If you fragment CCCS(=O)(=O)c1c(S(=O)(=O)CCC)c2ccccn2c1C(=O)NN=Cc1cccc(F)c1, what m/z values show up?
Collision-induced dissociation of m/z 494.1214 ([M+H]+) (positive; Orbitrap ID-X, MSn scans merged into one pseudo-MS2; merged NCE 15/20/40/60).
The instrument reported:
s [> 30 %]: 208.006 / 314.015 / 356.062. m [5–30 %]: 115.041 / 116.049 / 117.057 / 131.073 / 132.044 / 143.036 / 144.044 / 164.016 / 176.034 / 223.066 / 227.978 / 250.053 / 330.083. w [≤ 5 %]: 96.044 / 122.006 / 136.021 / 494.120.
